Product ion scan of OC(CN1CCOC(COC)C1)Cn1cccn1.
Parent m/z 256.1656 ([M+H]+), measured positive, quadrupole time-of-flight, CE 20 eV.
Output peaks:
Mass	intensity	annotation
125.0715	999	C6H9N2O+
256.1663	737	C12H22N3O3+
188.1288	225	C9H18NO3+
238.1557	95	C12H20N3O2+
144.1026	27	C7H14NO2+
CCS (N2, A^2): 154.9
